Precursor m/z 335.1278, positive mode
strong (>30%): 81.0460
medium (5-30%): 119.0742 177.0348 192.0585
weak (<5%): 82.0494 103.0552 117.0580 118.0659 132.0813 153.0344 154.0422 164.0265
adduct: [M+H]+
formula: C16H19ClN4O2
smiles: CCc1ccc(Cl)c(CC)c1NC(=O)C(=O)NCc1cc[nH]n1
instrument: Bruker timsTOF Pro 2
collision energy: 60 eV
ccs: 188.7
